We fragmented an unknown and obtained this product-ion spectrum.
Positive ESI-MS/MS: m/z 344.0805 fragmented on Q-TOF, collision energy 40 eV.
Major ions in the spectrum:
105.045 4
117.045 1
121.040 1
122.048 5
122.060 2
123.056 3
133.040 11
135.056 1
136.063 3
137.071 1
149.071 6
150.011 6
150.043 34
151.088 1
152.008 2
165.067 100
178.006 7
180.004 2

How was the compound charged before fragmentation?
[M+H]+
Molecular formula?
C17H14ClN3O3
List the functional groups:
amide; methoxy; benzene ring; pyridine; aryl chloride
Identity:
3-(3-chlorophenyl)-N-(6-methoxy-2-methylpyridin-3-yl)-1,2-oxazole-5-carboxamide
Which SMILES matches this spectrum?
COc1ccc(NC(=O)c2cc(-c3cccc(Cl)c3)no2)c(C)n1
